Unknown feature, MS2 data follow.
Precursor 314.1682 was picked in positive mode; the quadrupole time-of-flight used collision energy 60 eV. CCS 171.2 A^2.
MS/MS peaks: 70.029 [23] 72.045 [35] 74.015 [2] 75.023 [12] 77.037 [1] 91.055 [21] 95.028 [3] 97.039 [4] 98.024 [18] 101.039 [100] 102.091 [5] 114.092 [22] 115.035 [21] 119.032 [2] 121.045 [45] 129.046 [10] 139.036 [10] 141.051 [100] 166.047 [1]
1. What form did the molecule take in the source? [M+H]+
2. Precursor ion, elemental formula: C15H22F2N3O2+
3. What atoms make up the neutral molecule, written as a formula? C15H21F2N3O2
4. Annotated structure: CC(C)NC(=O)CCNC(=O)NCCc1cccc(F)c1F
